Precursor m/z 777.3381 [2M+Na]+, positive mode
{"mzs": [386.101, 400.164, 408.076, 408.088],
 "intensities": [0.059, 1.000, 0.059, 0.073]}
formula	C22H23N3O3
instrument	Bruker timsTOF Pro 2
collision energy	20 eV
ccs	273.0
